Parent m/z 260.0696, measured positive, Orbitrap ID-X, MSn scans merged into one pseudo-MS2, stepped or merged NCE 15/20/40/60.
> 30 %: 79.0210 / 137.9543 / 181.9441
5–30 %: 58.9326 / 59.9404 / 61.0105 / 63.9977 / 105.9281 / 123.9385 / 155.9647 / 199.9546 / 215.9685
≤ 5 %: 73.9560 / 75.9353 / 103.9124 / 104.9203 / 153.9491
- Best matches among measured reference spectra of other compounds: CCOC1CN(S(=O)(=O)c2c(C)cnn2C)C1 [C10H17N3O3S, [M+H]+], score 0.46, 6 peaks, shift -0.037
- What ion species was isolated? [M+Na]+
- Proposed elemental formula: C12H12FNO3
